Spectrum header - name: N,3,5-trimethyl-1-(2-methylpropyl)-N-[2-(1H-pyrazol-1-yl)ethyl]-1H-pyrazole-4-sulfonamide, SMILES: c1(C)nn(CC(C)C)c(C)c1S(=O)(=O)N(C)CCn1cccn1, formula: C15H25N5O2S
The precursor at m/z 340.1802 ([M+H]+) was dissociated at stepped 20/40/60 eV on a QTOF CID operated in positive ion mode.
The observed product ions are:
95.061 <3> [C5H7N2+]; 124.087 <4> [C6H10N3+]; 151.124 <5> [C9H15N2+]; 159.023 <25>; 188.050 <17>; 215.085 <100> [C9H15N2O2S+]; 272.143 <19> [C12H22N3O2S+]; 340.181 <65> [C15H26N5O2S+]
